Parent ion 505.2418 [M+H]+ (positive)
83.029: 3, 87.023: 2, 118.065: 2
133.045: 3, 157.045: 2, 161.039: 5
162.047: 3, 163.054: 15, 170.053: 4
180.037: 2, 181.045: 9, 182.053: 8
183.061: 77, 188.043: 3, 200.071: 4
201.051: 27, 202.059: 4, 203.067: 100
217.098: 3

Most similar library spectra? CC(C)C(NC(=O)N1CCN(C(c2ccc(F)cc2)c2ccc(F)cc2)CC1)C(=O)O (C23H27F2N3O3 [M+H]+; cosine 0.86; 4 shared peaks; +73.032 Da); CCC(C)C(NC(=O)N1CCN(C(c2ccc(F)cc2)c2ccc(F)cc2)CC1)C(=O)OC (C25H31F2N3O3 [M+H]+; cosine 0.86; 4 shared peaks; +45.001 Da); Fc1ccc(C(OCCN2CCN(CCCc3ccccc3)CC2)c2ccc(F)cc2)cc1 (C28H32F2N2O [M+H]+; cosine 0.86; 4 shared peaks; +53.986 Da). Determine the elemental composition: C29H30F2N4O2. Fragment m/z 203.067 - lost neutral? C16H22N4O2. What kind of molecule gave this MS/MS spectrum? Benzene and substituted derivatives / Diphenylmethanes. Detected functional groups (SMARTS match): amide; primary amine; tertiary amine; benzene ring; piperazine; aryl fluoride. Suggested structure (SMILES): NC(CC(=O)N1CCN(C(c2ccc(F)cc2)c2ccc(F)cc2)CC1)C(=O)N1Cc2ccccc2C1. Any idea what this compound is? 1G244. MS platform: Orbitrap ID-X, MSn scans merged into one pseudo-MS2. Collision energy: NCE 20/30/40/60 merged.
